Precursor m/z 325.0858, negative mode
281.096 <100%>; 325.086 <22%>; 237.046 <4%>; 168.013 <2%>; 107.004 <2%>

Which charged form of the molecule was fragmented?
[M-H]-
Formulas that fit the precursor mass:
C14H18N2O5S (-1.7 ppm), C13H24FO2PS2 (-2.6 ppm), C17H20ClFOS (+7.2 ppm); 73 CHNOPSFCl formulas within 10 ppm
Best-fit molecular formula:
C14H18N2O5S
Which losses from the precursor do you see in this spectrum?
CO2 (carbon dioxide) to 281.096
Substructures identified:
carboxylic acid, amide, sulfonamide, benzene ring
Give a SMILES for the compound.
CCNS(=O)(=O)c1ccc(CNC(=O)C2(C(=O)O)CC2)cc1
Instrument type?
Bruker timsTOF Pro 2
Which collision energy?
20 eV
Collision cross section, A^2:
193.3
